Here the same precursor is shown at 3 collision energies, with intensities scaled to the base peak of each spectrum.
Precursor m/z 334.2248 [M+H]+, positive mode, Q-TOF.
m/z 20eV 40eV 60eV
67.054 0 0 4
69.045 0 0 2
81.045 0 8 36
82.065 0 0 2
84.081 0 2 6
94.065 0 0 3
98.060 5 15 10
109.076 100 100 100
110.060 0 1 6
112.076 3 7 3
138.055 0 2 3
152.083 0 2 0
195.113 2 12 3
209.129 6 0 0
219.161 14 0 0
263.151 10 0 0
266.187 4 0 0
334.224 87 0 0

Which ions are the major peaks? 219.161 C12H19N4+, 195.113 C10H15N2O2+, 109.076 C6H9N2+, 98.060 C5H8NO+, 81.045 C4H5N2+. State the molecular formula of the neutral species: C17H27N5O2. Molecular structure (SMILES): O=C(NCCCn1cccn1)C1CCN(C(=O)N2CCCC2)CC1. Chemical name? N-[3-(1H-pyrazol-1-yl)propyl]-1-(pyrrolidine-1-carbonyl)piperidine-4-carboxamide.
